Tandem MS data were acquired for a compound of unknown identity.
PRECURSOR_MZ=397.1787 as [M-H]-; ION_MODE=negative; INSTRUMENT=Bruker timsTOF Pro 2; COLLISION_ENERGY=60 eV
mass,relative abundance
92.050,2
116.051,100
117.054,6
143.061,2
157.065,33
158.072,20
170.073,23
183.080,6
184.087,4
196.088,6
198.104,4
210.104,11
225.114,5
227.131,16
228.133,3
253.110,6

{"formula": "C23H22N6O", "smiles": "c1ccccc1-c1nc(C2CCCN(C(=O)c3ccnn3-c3ccccc3)C2)n[nH]1"}
